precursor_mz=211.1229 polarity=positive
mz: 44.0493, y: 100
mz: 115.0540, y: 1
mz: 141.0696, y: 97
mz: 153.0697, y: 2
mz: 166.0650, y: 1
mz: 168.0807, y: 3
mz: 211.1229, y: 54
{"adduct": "[M+H]+", "formula": "C14H14N2", "smiles": "c1ccc2c(CC3=NCCN3)cccc2c1", "name": "naphazoline", "instrument": "Orbitrap ID-X", "collision_energy": "NCE 45%"}
